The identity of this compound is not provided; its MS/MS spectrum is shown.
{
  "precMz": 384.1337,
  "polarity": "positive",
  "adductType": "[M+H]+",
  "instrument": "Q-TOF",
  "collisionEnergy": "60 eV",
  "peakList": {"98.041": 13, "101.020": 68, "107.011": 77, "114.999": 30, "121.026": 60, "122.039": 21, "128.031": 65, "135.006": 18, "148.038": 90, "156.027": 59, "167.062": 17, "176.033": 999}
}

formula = C18H17F4N3O2
smiles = N(C)(C(=O)c1cn(C)cc1C(F)(F)F)C1CCN(c2ccccc2F)C1=O
name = N-[1-(2-fluorophenyl)-2-oxopyrrolidin-3-yl]-N,1-dimethyl-4-(trifluoromethyl)-1H-pyrrole-3-carboxamide
